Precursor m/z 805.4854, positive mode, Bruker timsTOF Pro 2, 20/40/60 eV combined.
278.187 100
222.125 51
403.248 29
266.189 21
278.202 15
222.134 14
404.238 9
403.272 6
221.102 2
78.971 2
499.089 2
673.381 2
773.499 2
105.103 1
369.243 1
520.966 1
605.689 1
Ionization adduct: [2M+H]+. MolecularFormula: C20H30N6O3. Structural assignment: COCCn1cc(C2C(CNC(=O)c3c[nH]c(C)n3)CC(=O)N2C(C)(C)C)cn1.
